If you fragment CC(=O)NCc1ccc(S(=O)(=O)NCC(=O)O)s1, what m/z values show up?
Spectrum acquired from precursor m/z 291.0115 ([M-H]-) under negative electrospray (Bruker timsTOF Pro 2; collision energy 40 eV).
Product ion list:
mass;Abund;annotation
77.965;0.06;NO2S-
112.023;0.27;C5H6NS-
154.034;1.00;C7H8NOS-
233.004;0.04;C7H9N2O3S2-
CCS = 153.5
